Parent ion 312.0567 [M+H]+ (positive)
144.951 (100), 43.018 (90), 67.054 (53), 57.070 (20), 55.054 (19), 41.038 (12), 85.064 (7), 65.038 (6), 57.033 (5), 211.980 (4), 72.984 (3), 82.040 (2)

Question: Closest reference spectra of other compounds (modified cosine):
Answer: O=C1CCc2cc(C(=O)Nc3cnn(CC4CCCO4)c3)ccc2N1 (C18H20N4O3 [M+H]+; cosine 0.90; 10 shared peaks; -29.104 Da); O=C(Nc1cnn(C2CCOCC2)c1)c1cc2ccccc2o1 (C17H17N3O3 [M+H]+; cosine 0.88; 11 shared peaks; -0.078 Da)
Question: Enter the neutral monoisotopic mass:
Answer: 311.0495
Question: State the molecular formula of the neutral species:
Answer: C13H14ClN3O2S
Question: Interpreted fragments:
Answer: 144.951 C5H2ClOS+; 67.054 C5H7+; 57.070 C4H9+; 55.054 C4H7+; 43.018 C2H3O+
Question: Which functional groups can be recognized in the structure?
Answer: amide, thiophene, pyrazole, aryl chloride
Question: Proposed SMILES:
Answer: O=C(Nc1cnn(CC2CCCO2)c1)c1ccc(Cl)s1
Question: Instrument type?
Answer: Orbitrap ID-X
Question: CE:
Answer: 60% (normalized)
